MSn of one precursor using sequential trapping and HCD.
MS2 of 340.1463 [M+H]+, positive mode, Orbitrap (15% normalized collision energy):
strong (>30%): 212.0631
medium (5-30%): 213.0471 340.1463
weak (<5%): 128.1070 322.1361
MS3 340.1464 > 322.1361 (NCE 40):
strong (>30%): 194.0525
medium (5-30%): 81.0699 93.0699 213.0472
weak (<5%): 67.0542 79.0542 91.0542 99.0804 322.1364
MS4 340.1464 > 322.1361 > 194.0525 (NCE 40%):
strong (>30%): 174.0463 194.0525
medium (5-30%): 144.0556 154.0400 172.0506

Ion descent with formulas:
C16H20F2N3O3+ -(H2O)-> C16H18F2N3O2+ -(C7H12O2)-> C9H6F2N3+
What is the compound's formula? C16H19F2N3O3
Assigned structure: c1(C(F)F)nc2c(C(=O)NC3(CCO)CCOCC3)cccc2[nH]1
